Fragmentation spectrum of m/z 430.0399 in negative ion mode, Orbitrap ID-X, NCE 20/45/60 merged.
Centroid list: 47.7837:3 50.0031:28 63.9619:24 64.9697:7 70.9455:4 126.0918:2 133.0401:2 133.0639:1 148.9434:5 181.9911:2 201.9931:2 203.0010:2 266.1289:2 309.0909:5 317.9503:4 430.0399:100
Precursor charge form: [M-H]-
Formula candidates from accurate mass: C16H19ClN3O5PS (0.0 ppm), C17H19Cl2N3O4S (-0.4 ppm), C14H14ClN5O9 (-1.9 ppm), C16H8ClF2N9O2 (+3.3 ppm), C12H14Cl2F3N7O3 (-3.6 ppm); 144 CHNOPSFCl formulas within 5 ppm
Give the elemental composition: C17H19Cl2N3O4S
Anyone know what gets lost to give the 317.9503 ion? C7H12O
Propose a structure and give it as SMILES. c1cc(-n2ncc(Cl)c(Cl)c2=O)ccc1S(=O)(=O)NC1CCC(CO)CC1
